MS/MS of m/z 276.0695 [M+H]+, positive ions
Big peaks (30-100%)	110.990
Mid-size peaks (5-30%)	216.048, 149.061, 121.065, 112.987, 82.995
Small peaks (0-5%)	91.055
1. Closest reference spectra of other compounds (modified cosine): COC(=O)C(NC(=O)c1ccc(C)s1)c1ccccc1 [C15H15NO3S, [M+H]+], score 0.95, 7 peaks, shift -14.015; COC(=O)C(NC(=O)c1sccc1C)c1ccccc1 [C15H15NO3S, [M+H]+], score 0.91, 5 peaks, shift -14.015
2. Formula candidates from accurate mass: C12H7F2N5O (+1.3 ppm), C14H13NO3S (+2.2 ppm), C7H13F3N3O3P (-8.9 ppm); 32 CHNOPSFCl formulas within 10 ppm
3. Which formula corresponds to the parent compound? C14H13NO3S
4. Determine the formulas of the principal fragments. 216.048 C12H10NOS+, 149.061 C9H9O2+, 121.065 C8H9O+, 110.990 C5H3OS+, 82.995 C4H3S+
5. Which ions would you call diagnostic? 91.055 = benzyl/tropylium
6. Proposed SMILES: COC(=O)C(NC(=O)c1ccsc1)c1ccccc1
7. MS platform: Bruker timsTOF Pro 2
8. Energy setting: stepped 20/40/60 eV
9. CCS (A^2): 158.7
